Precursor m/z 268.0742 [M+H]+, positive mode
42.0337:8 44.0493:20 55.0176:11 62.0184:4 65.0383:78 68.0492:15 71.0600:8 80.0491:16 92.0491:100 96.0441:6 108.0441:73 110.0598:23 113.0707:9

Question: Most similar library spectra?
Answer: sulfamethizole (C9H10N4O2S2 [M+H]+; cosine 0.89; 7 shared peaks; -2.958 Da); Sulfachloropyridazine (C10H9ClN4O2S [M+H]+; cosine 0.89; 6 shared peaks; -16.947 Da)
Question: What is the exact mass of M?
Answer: 267.0678
Question: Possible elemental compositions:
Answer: C6H14ClN7OS (+0.1 ppm), C8H11F2N3O5 (+0.9 ppm), C9H15F2N3S2 (-2.3 ppm), C11H13N3O3S (-3.1 ppm), C12H14NO4P (+3.3 ppm); 14 CHNOPSFCl formulas within 5 ppm
Question: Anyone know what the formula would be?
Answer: C11H13N3O3S
Question: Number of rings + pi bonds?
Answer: 7
Question: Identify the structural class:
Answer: Benzenoids > Benzene and substituted derivatives > Benzenesulfonamides
Question: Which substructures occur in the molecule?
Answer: aniline nitrogen, sulfonamide, benzene ring
Question: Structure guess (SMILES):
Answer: Cc1noc(NS(=O)(=O)c2ccc(N)cc2)c1C
Question: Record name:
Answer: sulfisoxazole
Question: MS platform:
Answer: Orbitrap ID-X
Question: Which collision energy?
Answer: 60% (normalized)
